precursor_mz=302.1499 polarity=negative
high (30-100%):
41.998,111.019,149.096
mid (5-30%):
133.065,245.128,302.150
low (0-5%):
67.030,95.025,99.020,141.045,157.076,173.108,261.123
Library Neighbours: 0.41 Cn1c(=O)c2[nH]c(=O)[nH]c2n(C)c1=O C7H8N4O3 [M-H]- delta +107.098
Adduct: [M-H]-
Formula: C16H21N3O3
Fragments: 149.096 C10H13O-, 133.065 C9H9O-, 111.019 C4H3N2O2-, 67.030 C3H3N2-, 41.998 CNO-
Groups: amide; benzene ring
Smiles: Cc1nonc1NC(=O)C(C)Oc1ccc(C(C)(C)C)cc1
Instrument: Orbitrap ID-X, MSn scans merged into one pseudo-MS2
Collision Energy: NCE 20/30/40/60 merged
